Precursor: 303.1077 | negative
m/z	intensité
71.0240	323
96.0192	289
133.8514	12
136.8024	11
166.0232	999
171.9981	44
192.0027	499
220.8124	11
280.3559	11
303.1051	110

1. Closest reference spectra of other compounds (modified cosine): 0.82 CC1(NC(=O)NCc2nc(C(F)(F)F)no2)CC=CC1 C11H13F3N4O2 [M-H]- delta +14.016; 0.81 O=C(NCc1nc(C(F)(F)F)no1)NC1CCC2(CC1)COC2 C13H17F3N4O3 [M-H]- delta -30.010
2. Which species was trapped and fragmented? [M-H]-
3. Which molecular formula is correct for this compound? C12H15F3N4O2
4. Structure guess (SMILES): O=C(NCc1nc(C(F)(F)F)no1)NC1CCC=CCC1
5. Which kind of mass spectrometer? Bruker timsTOF Pro 2
6. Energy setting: stepped 20/40/60 eV
7. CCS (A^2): 180.3
